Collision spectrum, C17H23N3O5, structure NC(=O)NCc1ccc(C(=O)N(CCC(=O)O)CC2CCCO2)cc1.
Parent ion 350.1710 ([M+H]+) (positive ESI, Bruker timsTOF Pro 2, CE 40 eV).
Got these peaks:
|Mass|Int.|
|---:|---:|
|89.039|0.04|
|104.050|0.02|
|114.092|0.08|
|132.045|0.35|
|134.061|0.04|
|160.040|0.50|
|177.067|1.00|
CCS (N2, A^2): 180.2
